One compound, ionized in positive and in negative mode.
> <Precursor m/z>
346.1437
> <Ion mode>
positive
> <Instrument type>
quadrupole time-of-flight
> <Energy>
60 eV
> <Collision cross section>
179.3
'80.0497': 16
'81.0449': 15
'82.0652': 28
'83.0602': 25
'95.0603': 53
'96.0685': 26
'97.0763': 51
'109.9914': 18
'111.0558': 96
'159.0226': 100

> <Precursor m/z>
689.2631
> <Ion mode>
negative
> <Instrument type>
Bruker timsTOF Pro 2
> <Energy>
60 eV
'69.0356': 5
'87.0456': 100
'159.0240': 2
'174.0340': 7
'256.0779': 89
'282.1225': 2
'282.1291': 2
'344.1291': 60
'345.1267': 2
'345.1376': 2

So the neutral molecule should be 345.1364 from 346.1437 as [M+H]+; 345.1352 from 689.2631 as [2M-H]-.
- Formula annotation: C14H23N3O5S
- Which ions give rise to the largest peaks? from the [2M-H]- precursor, 174.0340 C5H8N3O2S-, 87.0456 C4H7O2-, 69.0356 C4H5O-
- Candidate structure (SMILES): OC(=O)C(C)(C)C1(O)CCN(S(=O)(=O)c2c(C)cnn2C)CC1
